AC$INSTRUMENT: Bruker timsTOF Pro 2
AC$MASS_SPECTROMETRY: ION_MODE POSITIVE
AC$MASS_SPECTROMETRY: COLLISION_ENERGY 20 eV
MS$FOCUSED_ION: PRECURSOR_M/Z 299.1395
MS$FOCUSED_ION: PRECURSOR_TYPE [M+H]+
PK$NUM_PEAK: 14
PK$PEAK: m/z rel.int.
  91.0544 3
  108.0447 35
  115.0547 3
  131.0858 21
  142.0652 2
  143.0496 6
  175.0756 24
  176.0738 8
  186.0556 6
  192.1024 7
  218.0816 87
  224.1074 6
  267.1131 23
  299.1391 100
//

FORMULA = C17H18N2O3
FRAGMENTS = 218.0816 C12H12NO3+, 175.0756 C11H11O2+, 108.0447 C6H6NO+
NAME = methyl 2-(4-methyl-1H-pyrrole-3-carbonyl)-1,2,3,4-tetrahydroisoquinoline-5-carboxylate
SMILES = COC(=O)c1cccc2c1CCN(C(=O)c1c[nH]cc1C)C2
